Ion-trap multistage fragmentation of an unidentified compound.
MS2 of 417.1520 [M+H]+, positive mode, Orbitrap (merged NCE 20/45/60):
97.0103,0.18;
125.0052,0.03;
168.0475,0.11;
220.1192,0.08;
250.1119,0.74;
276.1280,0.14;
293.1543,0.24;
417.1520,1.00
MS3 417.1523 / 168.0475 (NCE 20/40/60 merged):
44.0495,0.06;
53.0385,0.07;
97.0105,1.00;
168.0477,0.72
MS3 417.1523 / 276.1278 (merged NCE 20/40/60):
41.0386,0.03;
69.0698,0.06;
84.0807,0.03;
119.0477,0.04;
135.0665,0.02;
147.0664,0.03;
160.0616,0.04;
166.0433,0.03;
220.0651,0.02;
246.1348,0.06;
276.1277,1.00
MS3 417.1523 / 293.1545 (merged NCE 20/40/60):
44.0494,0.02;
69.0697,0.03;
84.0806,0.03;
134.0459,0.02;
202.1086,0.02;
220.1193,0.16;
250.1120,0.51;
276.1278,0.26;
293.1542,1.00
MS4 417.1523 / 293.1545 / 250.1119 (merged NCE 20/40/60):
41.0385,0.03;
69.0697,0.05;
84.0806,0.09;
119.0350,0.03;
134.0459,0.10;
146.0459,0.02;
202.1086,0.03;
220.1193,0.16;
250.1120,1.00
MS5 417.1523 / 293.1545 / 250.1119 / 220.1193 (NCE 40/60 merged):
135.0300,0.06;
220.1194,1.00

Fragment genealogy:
C19H25N6OS2+, minus C11H15N5S gives C8H10NOS+
C19H25N6OS2+, minus C6H7NOS gives C13H18N5S+
C19H25N6OS2+, minus C6H4OS gives C13H21N6S+, minus C2H5N gives C11H16N5S+
1. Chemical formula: C19H24N6OS2
2. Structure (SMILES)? CSc1nc(N2CCCCC2)c2cnn(CCNC(=O)Cc3cccs3)c2n1
